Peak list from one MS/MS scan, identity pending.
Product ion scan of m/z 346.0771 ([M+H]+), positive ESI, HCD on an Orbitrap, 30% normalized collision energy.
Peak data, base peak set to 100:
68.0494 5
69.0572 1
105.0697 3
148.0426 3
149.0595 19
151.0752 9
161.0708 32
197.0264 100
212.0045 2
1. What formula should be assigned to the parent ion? C14H20NO5S2+
2. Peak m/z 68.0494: C4H6N+
3. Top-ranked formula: C14H19NO5S2
4. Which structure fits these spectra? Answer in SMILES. CS(=O)(=O)C1CCN(S(=O)(=O)c2ccc3c(c2)CCCO3)C1
